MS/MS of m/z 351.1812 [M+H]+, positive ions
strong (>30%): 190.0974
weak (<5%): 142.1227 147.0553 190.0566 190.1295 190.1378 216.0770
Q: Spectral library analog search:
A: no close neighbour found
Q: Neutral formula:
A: C20H22N4O2
Q: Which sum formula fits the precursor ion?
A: C20H23N4O2+
Q: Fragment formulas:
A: 190.0974 C10H12N3O+, 147.0553 C8H7N2O+
Q: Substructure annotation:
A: urea; benzene ring; pyrimidine
Q: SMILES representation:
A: Cc1cccc(CCNC(=O)N(C)Cc2nc3ccccc3c(=O)[nH]2)c1
Q: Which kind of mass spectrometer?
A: Orbitrap ID-X
Q: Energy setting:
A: NCE 20
